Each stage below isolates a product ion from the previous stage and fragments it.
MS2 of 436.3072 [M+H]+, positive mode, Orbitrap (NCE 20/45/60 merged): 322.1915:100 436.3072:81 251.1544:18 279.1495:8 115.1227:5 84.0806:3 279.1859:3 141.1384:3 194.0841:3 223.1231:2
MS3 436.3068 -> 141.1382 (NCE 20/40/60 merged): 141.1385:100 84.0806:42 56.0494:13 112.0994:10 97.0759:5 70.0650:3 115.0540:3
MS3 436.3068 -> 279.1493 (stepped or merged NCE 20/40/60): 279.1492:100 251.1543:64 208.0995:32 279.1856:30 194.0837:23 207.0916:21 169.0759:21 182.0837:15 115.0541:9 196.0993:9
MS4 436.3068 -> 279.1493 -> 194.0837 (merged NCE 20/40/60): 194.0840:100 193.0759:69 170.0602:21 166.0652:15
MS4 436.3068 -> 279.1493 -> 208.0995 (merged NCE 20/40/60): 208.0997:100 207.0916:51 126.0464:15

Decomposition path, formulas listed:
C26H38N5O+ -(C18H21N3O)-> C8H17N2+
C26H38N5O+ -(C8H19N3)-> C18H19N2O+ -(C5H9O)-> C13H10N2+
C26H38N5O+ -(C8H19N3)-> C18H19N2O+ -(C4H7O)-> C14H12N2+
Q: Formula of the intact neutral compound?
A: C26H37N5O
Q: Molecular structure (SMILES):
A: CCN1CCN(CCNC(=O)c2cccc(-c3ccc(N4CCCCCC4)nc3)c2)CC1
Q: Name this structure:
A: 3-[6-(AZEPAN-1-YL)PYRIDIN-3-YL]-N-[2-(4-ETHYLPIPERAZIN-1-YL)ETHYL]BENZAMIDE
